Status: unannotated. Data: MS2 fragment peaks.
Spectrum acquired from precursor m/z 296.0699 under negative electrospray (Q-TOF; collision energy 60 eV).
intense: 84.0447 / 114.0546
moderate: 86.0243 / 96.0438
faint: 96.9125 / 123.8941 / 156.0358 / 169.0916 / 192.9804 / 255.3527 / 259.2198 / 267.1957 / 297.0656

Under [M-H]-, neutral M equals 296.0699 + 1.0073 = 297.0772 Da.
Taking C14H16ClNO4 from the 45 candidates at 10 ppm (+1.3 ppm error, RDBE 7).
Identify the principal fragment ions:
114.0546 C5H8NO2-, loss of C9H7ClO2
96.0438 C5H6NO-, loss of C9H9ClO3
86.0243 C3H4NO2-, loss of C11H11ClO2
84.0447 C4H6NO-, loss of C10H9ClO3
Fragment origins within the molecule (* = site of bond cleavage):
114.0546 *NC1(C(=O)O)CCC1
86.0243 *COCC(=O)N*
Formula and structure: C14H16ClNO4; O=C(COCc1ccccc1Cl)NC1(C(=O)O)CCC1
